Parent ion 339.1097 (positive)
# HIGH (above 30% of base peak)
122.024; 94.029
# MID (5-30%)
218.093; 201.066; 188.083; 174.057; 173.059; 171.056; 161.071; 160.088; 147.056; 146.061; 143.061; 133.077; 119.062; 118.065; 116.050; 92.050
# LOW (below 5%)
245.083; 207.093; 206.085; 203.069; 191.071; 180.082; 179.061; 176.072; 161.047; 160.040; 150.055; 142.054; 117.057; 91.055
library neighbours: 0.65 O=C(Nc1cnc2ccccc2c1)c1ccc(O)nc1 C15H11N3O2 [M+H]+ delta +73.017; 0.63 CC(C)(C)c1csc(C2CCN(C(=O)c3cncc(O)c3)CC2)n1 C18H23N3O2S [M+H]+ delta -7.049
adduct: [M+H]+
neutral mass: 338.1015
formula: C17H14N4O4
fragments: 218.093 C11H12N3O2+; 122.024 C6H4NO2+; 94.029 C5H4NO+
smiles: [nH]1nc(NC(=O)c2cccnc2O)c(-c2ccc3c(c2)OCO3)c1C
instrument: Bruker timsTOF Pro 2
collision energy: 60 eV
ccs: 179.3
